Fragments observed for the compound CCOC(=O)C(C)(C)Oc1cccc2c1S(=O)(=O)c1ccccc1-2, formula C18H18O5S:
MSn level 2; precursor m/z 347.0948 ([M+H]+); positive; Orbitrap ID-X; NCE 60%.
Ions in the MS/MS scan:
87.0436  100; 141.0694  90; 59.0488  76; 187.0209  62; 115.0538  33; 169.0644  33; 184.0516  31; 233.0265  27
